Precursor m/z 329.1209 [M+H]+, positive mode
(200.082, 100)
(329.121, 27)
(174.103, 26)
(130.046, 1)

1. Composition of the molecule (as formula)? C17H14F2N4O
2. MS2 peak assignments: 200.082 C11H10N3O+, 174.103 C10H12N3+
3. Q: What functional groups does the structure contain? urea, benzene ring, pyrazole, aryl fluoride
4. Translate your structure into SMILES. Cc1cc(NC(=O)Nc2ccc(F)c(F)c2)n(-c2ccccc2)n1
5. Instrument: Orbitrap ID-X
6. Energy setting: 20% (normalized)
